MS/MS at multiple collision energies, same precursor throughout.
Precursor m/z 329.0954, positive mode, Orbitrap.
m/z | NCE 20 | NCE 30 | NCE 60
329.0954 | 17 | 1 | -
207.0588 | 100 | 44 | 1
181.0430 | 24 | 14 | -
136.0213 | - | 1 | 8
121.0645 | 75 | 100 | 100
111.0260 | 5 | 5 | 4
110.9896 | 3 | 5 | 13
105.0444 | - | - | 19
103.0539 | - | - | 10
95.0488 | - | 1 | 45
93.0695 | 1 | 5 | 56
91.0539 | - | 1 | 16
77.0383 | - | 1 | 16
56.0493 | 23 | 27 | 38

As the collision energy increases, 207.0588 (C10H11N2OS+) gives way to 121.0645 (C8H9O+) as the dominant ion.
1. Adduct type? [M+H]+
2. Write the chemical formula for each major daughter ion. 207.0588 C10H11N2OS+, 181.0430 C8H9N2OS+, 121.0645 C8H9O+, 105.0444 C6H5N2+, 103.0539 C8H7+, 95.0488 C6H7O+, 93.0695 C7H9+, 91.0539 C7H7+
3. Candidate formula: C17H16N2O3S
4. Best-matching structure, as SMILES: CC(Oc1ccccc1)C(=O)NCc1cc(-c2cccs2)on1
